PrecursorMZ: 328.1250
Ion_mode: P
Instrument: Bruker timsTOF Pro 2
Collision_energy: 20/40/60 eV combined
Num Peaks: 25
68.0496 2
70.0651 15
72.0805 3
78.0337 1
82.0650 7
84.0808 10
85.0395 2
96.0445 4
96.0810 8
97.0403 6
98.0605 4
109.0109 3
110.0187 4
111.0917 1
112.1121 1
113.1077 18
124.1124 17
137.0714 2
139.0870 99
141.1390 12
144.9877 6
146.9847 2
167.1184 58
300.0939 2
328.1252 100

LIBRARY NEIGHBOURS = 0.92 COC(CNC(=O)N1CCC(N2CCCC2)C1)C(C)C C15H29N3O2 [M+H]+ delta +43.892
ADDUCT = [M+H]+
CANDIDATE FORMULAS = C8H13F4N9O (-0.6 ppm), C15H22ClN3OS (+1.6 ppm), C11H20F2N3O4P (+5.4 ppm), C8H18F5N5OS (+7.6 ppm); 51 CHNOPSFCl formulas within 10 ppm
FORMULA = C15H22ClN3OS
FRAGMENTS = 167.1184 C9H15N2O+, 139.0870 C7H11N2O+, 113.1077 C6H13N2+
SMILES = O=C(NCCc1ccc(Cl)s1)N1CCC(N2CCCC2)C1
